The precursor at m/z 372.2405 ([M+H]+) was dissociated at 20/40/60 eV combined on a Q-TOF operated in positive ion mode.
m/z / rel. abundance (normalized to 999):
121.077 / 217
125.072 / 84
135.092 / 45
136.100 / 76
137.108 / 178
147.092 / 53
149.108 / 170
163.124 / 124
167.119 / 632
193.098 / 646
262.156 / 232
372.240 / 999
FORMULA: C20H29N5O2
SMILES: CCn1ccnc1C1OCCC1C(=O)N1CCCC1c1c(C)nn(C)c1C
